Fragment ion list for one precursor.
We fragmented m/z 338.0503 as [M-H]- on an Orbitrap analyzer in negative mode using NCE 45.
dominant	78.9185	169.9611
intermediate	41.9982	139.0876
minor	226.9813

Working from [M-H]-: M = 338.0503 + 1.0073 = 339.0576 Da.
Elemental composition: C14H18BrN3O2, -2.0 ppm, RDBE 7.
Annotated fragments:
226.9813 C8H8BrN2O-, loss of C6H9NO
169.9611 C6H5BrN-, loss of C8H12N2O2
139.0876 C7H11N2O-, loss of C7H6BrNO
78.9185 Br-, loss of C14H17N3O2; bromide
41.9982 CNO-, loss of C13H17BrN2O; cyanate
What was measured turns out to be C1(C(N)=O)CCN(CC(=O)Nc2ccc(Br)cc2)CC1, i.e. C14H18BrN3O2.
A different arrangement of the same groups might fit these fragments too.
